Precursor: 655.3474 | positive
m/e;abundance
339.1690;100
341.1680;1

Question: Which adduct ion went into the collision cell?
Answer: [2M+Na]+
Question: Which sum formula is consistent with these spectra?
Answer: C18H24N2O3
Question: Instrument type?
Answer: Bruker timsTOF Pro 2
Question: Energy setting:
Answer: 40 eV
Question: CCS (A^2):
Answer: 253.7
